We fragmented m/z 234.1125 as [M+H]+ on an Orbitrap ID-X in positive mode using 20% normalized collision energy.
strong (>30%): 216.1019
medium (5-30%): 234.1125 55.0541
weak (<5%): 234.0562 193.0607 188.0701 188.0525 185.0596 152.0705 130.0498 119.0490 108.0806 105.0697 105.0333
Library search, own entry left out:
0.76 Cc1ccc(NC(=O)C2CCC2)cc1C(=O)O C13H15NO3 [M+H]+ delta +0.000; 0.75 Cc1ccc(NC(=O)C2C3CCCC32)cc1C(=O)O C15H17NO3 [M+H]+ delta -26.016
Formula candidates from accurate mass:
C13H15NO3 (+0.1 ppm), C11H17F2NS (+1.1 ppm), C6H15N7OS (-2.8 ppm), C8H16ClN5O (+3.8 ppm), C10H16FNO4 (-4.8 ppm); 6 CHNOPSFCl formulas within 5 ppm
What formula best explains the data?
C13H15NO3
Major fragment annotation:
216.1019 C13H14NO2+, 152.0705 C8H10NO2+, 119.0490 C8H7O+, 105.0333 C7H5O+, 55.0541 C4H7+
Suggested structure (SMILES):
Cc1ccc(C(=O)O)cc1NC(=O)C1CCC1
